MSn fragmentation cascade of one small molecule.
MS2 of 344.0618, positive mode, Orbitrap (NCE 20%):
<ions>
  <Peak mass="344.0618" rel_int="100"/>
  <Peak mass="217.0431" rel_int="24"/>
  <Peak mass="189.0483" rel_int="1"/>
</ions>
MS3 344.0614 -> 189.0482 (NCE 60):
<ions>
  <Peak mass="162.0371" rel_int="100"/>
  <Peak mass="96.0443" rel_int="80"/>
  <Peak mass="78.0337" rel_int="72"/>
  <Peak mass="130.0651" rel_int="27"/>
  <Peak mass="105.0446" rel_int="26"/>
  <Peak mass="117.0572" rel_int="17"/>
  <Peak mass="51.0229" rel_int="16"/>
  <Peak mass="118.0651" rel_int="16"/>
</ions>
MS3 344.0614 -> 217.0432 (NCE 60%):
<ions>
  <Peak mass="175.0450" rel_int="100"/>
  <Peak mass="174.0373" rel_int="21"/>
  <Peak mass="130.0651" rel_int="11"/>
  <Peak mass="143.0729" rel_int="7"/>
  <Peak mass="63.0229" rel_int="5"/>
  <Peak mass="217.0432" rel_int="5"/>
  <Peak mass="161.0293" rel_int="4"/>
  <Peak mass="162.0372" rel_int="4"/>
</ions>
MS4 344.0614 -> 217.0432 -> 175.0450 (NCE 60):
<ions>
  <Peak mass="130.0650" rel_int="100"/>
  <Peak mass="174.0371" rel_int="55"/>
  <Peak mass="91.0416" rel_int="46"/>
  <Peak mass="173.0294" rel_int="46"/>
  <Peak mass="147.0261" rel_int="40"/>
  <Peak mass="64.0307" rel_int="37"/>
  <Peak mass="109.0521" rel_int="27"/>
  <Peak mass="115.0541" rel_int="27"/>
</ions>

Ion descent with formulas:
C17H15ClN3OS+ -(C7H6ClNO)-> C10H9N2S+
C17H15ClN3OS+ -(C6H6ClN)-> C11H9N2OS+ -(CNO)-> C10H9NS+
- Anyone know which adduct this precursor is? [M+H]+
- Elemental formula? C17H14ClN3OS
- Any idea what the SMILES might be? c1ccc(NC(=O)NCc2ccnc(-c3cccs3)c2)c(Cl)c1
